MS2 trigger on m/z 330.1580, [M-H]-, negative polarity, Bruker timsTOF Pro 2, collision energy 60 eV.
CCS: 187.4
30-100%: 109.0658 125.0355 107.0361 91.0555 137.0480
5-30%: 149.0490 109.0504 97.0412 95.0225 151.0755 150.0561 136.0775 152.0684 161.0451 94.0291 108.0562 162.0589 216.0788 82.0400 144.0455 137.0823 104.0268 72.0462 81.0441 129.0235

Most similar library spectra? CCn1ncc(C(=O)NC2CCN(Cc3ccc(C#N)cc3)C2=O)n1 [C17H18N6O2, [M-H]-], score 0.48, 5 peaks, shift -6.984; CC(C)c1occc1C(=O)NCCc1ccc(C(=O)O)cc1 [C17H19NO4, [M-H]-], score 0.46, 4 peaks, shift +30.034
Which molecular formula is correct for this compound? C16H21N5O3
What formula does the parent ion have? C16H20N5O3-
Major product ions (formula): 149.0490 C6H5N4O-, 137.0480 C5H5N4O-, 136.0775 C8H10NO-, 97.0412 C4H5N2O-, 91.0555 C7H7-
If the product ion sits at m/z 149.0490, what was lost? C10H15NO2
Double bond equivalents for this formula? 9
Give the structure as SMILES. c12nnc(C)n1CC(C(=O)NC)N(C(=O)c1ccoc1CCC)C2
